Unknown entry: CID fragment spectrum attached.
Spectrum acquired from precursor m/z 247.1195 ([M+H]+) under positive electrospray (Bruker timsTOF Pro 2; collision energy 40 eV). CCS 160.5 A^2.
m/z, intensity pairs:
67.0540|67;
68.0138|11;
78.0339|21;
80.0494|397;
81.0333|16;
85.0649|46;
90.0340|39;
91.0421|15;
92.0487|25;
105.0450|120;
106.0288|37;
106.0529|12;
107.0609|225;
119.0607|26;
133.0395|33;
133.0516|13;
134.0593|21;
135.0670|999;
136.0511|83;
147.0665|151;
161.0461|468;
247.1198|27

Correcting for [M+H]+, the parent compound comes out at 247.1195 - 1.0073 = 246.1122 Da.
For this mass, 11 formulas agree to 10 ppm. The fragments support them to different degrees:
C12H14N4O2 +2.2 ppm, 99%
C9H15FN4O3 -2.4 ppm, 28%
C12H22OS2 +4.1 ppm, 21%
C10H19N2O3P -4.5 ppm, 28%
C7H15ClN8 +5.7 ppm, 29%
Final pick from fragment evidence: C12H14N4O2, at +2.2 ppm, RDBE 8.
Here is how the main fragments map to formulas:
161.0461 C7H5N4O+, loss of C5H10O
147.0665 C7H7N4+, loss of C5H8O2
135.0670 C6H7N4+, loss of C6H8O2
80.0494 C5H6N+, loss of C7H9N3O2
67.0540 C5H7+, loss of C7H8N4O2
Explained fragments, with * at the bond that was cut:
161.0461 *C(=O)Nc1ccc2[nH]nnc2c1
135.0670 *Nc1ccc2[nH]nnc2c1
Final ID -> O=C(Nc1ccc2[nH]nnc2c1)C1CCCOC1 | C12H14N4O2
